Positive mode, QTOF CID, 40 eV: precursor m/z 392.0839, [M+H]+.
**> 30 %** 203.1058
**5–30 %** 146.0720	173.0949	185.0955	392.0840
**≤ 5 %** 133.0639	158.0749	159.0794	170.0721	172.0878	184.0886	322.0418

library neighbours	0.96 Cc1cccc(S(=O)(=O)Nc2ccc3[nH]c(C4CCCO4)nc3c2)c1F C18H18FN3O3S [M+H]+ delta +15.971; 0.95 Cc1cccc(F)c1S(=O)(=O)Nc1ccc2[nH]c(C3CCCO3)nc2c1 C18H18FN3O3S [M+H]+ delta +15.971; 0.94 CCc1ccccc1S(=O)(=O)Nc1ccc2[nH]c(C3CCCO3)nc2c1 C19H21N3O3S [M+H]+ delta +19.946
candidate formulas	C11H18FNO13 (+1.0 ppm), C18H18ClN3O3S (+2.3 ppm), C10H13F4N5O7 (+3.9 ppm), C14H22N3O4PS2 (-5.9 ppm); 176 CHNOPSFCl formulas within 10 ppm
formula	C18H18ClN3O3S
fragments	172.0878 C10H10N3+, 146.0720 C8H8N3+
smiles	Cc1cccc(S(=O)(=O)Nc2ccc3[nH]c(C4CCCO4)nc3c2)c1Cl
